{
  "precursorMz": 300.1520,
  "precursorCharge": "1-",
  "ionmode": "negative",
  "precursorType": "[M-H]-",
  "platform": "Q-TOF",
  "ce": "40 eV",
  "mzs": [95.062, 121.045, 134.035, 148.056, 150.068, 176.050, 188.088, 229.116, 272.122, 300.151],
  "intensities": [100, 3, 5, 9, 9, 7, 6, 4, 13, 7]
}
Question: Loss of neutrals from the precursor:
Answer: C2H4 (ethylene) to 272.122
Question: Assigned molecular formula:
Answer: C17H20FN3O
Question: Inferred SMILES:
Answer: Cc1[nH]nc(C(=O)NCC2(c3ccc(F)cc3)CCC2)c1C
